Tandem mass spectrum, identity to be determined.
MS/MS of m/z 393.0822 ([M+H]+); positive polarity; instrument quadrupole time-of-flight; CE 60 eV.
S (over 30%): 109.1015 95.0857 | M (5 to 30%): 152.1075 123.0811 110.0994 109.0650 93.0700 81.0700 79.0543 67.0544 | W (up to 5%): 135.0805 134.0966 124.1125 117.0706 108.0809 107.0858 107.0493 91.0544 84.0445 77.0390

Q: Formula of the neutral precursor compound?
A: C18H21BrN2O3
Q: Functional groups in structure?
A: amide, imide, benzene ring, aryl bromide
Q: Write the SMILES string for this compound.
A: C1CCC2(CC1)CC(=O)N(CC(=O)Nc1ccc(C)c(Br)c1)C2=O
